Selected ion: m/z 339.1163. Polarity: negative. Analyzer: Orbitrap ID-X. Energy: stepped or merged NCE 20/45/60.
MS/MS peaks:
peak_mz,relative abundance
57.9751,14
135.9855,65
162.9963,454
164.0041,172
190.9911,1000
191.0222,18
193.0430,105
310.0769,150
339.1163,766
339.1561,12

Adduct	[M-H]-
Formula	C19H20N2O2S
Rdbe	11
Smiles	CCOc1ccc2nc(NC(=O)C(CC)c3ccccc3)sc2c1
